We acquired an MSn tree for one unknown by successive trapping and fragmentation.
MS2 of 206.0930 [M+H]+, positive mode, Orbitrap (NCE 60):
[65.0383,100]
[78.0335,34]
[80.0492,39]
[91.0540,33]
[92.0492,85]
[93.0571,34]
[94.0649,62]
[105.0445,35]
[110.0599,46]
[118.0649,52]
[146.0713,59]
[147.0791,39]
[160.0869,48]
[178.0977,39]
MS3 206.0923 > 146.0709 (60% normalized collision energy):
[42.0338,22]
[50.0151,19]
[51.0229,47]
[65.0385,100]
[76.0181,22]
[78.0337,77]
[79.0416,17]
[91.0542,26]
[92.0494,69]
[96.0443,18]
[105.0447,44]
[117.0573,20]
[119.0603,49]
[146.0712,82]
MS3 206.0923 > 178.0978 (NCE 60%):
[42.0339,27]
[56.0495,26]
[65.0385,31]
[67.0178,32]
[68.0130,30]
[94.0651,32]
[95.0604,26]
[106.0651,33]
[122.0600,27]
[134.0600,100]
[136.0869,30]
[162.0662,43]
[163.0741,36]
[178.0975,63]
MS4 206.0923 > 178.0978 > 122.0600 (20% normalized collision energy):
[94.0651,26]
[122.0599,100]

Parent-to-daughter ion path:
C10H12N3O2+ -(C2H4O2)-> C8H8N3+
C10H12N3O2+ -(CO)-> C9H12N3O+ -(C2H4N2)-> C7H8NO+
{"formula": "C10H11N3O2", "smiles": "Cc1cc(C(=O)O)c2c(C)nn(C)c2n1", "name": "1,3,6-trimethyl-1H-pyrazolo[3,4-b]pyridine-4-carboxylic acid"}
